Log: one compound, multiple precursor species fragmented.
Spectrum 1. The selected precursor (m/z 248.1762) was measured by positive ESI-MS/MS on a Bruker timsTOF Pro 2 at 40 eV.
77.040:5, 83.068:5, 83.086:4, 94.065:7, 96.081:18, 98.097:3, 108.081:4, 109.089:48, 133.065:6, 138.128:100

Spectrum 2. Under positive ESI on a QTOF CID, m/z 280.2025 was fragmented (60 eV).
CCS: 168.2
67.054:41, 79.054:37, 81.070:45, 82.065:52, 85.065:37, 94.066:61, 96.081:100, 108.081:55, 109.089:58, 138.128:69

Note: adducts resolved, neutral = 279.1951 from 248.1762 as [M+H-CH3OH]+; 279.1952 from 280.2025 as [M+H]+.
Q: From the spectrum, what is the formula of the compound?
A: C15H25N3O2
Q: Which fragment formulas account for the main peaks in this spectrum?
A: from the [M+H-CH3OH]+ precursor, 138.128 C9H16N+, 109.089 C7H11N+, 108.081 C7H10N+, 96.081 C6H10N+, 94.065 C6H8N+
Q: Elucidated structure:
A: CCCC1(COC)CCCN1Cc1nc(C2CC2)no1
Q: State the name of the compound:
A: 3-cyclopropyl-5-{[2-(methoxymethyl)-2-propylpyrrolidin-1-yl]methyl}-1,2,4-oxadiazole
